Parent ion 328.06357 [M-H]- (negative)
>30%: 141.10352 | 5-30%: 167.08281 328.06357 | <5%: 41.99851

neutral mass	329.0698
formula	C14H17Cl2N3O2
fragments	167.08281 C8H11N2O2-, 141.10352 C7H13N2O-
rdbe	7
groups	amide, urea, benzene ring, aryl chloride
smiles	O=C(NNC(=O)C1CCCCC1)Nc1ccc(Cl)c(Cl)c1
instrument	Orbitrap ID-X
collision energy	NCE 20
